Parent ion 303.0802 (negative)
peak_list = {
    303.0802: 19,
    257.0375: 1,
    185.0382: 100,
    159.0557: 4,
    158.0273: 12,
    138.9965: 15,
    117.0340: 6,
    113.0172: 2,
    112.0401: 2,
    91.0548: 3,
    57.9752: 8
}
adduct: [M-H]-
formula: C15H16N2O3S
precursor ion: C15H15N2O3S-
smiles: CCOC(=O)Cc1csc(NC(=O)Cc2ccccc2)n1
instrument: Orbitrap ID-X
collision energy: NCE 30%
